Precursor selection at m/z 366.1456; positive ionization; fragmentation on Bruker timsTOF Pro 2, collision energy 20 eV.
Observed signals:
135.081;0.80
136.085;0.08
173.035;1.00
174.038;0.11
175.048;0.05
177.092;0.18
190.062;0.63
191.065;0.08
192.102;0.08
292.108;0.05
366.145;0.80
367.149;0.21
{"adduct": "[M+H]+", "formula": "C20H19N3O4", "groups": "ester; amide; methoxy; benzene ring; pyridine; pyrimidine", "smiles": "COC(=O)CC(NC(=O)c1cnc2ccccn2c1=O)c1ccc(C)cc1", "name": "methyl 3-(4-methylphenyl)-3-({4-oxo-4H-pyrido[1,2-a]pyrimidin-3-yl}formamido)propanoate"}
